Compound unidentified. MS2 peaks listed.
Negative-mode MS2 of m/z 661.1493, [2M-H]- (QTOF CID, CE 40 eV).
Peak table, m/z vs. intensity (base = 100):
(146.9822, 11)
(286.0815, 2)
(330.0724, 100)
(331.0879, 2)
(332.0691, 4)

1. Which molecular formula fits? C15H16ClF2NO3
2. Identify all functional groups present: carboxylic acid; amide; benzene ring; aryl fluoride; aryl chloride
3. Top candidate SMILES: O=C(O)CC1CCCN(C(=O)c2cc(F)c(F)cc2Cl)CC1
